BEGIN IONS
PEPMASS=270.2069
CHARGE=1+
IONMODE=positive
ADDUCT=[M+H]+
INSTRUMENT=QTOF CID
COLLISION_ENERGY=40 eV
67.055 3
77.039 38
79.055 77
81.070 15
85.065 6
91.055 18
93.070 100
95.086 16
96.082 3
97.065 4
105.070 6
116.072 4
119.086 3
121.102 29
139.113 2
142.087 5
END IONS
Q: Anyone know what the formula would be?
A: C15H27NO3
Q: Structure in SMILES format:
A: CCOC1CC(N(C)CCC(=O)O)C12CCCCC2
Q: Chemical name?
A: 3-({3-ethoxyspiro[3.5]nonan-1-yl}(methyl)amino)propanoic acid
